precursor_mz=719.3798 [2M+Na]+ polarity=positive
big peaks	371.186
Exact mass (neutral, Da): 348.1950. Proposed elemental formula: C21H24N4O. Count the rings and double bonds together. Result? 12. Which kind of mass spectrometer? Bruker timsTOF Pro 2. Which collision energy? 40 eV. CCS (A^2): 280.7.
